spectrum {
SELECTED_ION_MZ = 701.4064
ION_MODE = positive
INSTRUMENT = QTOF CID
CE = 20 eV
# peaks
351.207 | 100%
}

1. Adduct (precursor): [2M+H]+
2. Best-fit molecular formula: C22H26N2O2
3. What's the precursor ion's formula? C44H53N4O4+
4. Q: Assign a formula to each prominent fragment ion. 351.207 C22H27N2O2+
